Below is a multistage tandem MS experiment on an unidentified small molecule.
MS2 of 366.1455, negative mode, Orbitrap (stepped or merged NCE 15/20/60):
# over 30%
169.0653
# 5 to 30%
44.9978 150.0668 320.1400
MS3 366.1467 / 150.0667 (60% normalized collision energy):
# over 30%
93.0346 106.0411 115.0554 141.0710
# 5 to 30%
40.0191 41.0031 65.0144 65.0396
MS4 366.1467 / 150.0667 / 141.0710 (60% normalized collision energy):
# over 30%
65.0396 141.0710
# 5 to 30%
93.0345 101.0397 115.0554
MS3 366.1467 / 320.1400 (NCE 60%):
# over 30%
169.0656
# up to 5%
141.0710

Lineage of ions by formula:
C20H20N3O4-, minus C13H12O3 gives C7H8N3O-
C20H20N3O4-, minus CH2O2 gives C19H18N3O2-
Adduct	[M+HCOO]-
Formula	C19H19N3O2
Smiles	Cc1cc(C(=O)NCCOc2ccccc2-c2ccccc2)n[nH]1
